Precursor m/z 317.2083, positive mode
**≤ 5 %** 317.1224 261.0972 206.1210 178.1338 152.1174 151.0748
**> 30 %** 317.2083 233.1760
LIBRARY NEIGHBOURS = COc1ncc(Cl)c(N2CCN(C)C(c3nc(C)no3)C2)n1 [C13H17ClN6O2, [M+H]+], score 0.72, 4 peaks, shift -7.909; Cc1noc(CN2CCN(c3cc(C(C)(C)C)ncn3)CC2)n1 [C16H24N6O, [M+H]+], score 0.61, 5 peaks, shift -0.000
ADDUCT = [M+H]+
FORMULA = C16H24N6O
RDBE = 8
SMILES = CCc1c(C)nc(C)nc1N1CCN(Cc2nnc(C)o2)CC1
INSTRUMENT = Orbitrap ID-X
COLLISION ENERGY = NCE 20
